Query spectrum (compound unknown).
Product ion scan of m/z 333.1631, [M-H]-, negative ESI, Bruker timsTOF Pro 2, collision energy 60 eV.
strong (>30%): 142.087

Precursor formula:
C18H22FN2O3-
Precursor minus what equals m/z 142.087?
C11H10FNO
Formula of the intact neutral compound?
C18H23FN2O3
Structure, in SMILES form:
CC1CN(C(=O)NC2CCCc3c(F)cccc32)CCC1C(=O)O
Which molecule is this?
1-[(5-fluoro-1,2,3,4-tetrahydronaphthalen-1-yl)carbamoyl]-3-methylpiperidine-4-carboxylic acid
